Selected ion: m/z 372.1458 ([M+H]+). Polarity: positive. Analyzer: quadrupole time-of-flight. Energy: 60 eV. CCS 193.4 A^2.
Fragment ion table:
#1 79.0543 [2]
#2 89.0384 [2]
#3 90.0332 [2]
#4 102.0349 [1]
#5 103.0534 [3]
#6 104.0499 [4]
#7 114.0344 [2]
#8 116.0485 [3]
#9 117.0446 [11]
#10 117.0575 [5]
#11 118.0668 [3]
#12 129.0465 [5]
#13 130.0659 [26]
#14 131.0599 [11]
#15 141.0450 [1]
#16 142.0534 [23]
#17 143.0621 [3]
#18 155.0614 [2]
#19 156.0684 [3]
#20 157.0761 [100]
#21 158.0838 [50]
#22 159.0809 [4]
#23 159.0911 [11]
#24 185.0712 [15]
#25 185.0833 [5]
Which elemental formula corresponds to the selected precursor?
C21H18N5O2+
Formula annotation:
C21H17N5O2
How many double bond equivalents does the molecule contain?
16
Structure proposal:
Cc1nc2ccc(C(=O)Nc3ccc(Oc4cnccn4)cc3)cc2nc1C
